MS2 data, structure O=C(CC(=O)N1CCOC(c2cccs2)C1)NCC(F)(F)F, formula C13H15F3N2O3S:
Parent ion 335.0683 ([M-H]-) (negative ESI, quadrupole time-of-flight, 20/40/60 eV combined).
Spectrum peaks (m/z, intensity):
S (> 30 %): 122.023, 125.007, 210.059, 335.067 | M (5–30 %): 82.996, 68.997 | W (≤ 5 %): 138.038, 315.058
CCS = 179.8
